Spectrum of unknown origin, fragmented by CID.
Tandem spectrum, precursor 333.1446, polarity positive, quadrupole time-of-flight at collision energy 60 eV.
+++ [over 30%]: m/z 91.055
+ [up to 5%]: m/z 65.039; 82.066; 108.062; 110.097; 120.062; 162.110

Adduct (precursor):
[M+H]+
Molecular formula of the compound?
C15H22F2N2O2S
Known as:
N-{[1-(2,2-difluoroethyl)piperidin-4-yl]methyl}-1-phenylmethanesulfonamide
Suggested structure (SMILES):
O=S(=O)(Cc1ccccc1)NCC1CCN(CC(F)F)CC1
